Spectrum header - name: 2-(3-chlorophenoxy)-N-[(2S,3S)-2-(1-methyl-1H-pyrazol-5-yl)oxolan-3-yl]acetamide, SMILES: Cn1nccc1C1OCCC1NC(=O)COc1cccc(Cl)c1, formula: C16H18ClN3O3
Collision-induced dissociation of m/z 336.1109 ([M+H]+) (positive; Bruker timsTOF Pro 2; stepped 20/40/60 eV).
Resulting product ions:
111.000 = 18; 141.011 = 14; 150.104 = 8; 151.088 = 26; 162.104 = 8; 254.059 = 26; 318.101 = 16; 336.111 = 100
